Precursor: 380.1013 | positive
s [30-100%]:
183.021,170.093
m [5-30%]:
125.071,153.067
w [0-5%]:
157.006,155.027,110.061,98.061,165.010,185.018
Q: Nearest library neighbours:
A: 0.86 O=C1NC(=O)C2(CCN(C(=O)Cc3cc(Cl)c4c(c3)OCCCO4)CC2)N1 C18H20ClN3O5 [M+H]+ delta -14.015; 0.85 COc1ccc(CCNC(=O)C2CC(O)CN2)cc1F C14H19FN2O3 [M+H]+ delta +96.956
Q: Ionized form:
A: [M+H]+
Q: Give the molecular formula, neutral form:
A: C17H18ClN3O5
Q: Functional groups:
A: amide, imide, urea, benzene ring, piperidine, aryl chloride
Q: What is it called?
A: 8-[2-(8-chloro-2,3-dihydro-1,4-benzodioxin-6-yl)acetyl]-1,3,8-triazaspiro[4.5]decane-2,4-dione
Q: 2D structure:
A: O=C1NC(=O)C2(CCN(C(=O)Cc3cc(Cl)c4c(c3)OCCO4)CC2)N1
Q: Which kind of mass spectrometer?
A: Bruker timsTOF Pro 2
Q: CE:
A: 40 eV
Q: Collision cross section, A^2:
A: 192.6
